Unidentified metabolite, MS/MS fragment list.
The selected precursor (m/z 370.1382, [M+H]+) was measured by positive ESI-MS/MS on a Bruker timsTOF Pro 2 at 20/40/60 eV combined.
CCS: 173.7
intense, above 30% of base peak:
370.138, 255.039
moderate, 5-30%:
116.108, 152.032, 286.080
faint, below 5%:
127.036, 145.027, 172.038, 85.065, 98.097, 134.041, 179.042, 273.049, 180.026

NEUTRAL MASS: 369.1300
FRAGMENTS: 286.080 C12H11F3N3O2+; 255.039 C11H6F3N2O2+; 145.027 C7H4F3+; 116.108 C6H14NO+; 85.065 C5H9O+
FORMULA: C17H18F3N3O3
RDBE: 9
SMILES: CN(CC1CCCO1)C(=O)c1nn(-c2ccccc2C(F)(F)F)cc1O
